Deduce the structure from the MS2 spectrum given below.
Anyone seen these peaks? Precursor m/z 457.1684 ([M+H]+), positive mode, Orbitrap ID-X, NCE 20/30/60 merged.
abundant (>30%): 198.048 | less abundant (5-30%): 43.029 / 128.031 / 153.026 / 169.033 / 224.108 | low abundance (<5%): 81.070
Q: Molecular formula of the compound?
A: C23H22F2N4O4
Q: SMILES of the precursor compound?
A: O=C(O)CC1CCC(c2ccc(NC(=O)c3nnc(Nc4ccc(F)c(F)c4)o3)cc2)CC1
